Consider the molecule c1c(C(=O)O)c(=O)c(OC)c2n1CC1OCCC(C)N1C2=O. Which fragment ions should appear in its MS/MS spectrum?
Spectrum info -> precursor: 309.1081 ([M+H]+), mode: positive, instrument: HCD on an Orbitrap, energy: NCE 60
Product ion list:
+++ (over 30%): 168.0295 [C7H6NO4+], 171.0165, 191.0455 [C9H7N2O3+], 214.0351, 263.1031 [C13H15N2O4+], 309.1086 [C14H17N2O6+] | ++ (5 to 30%): 53.0022 [C3HO+], 55.0543 [C4H7+], 153.0058 [C6H3NO4+], 154.0136 [C6H4NO4+], 209.0561 [C9H9N2O4+], 210.0401 [C9H8NO5+], 220.0847 [C11H12N2O3+], 281.1138 [C13H17N2O5+], 291.0985 [C14H15N2O5+]
